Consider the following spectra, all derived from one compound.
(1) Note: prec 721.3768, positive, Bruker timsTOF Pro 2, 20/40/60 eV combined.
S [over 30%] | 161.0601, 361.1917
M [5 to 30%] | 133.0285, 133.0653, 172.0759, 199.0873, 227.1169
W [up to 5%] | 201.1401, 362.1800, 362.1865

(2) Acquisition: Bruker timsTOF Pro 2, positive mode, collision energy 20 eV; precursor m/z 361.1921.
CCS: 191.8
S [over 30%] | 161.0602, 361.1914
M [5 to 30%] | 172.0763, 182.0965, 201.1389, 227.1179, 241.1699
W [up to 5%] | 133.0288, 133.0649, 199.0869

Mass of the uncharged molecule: 360.1848 from 721.3768 as [2M+H]+; 360.1848 from 361.1921 as [M+H]+.
1. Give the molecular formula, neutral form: C23H24N2O2
2. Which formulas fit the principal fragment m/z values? from the [2M+H]+ precursor, 361.1917 C23H25N2O2+, 227.1169 C14H15N2O+, 199.0873 C12H11N2O+, 161.0601 C10H9O2+, 133.0285 C8H5O2+
3. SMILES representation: C=CCOc1ccccc1C(=O)N1CCC(c2c[nH]c3ccccc23)CC1
4. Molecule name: 3-{1-[2-(prop-2-en-1-yloxy)benzoyl]piperidin-4-yl}-1H-indole
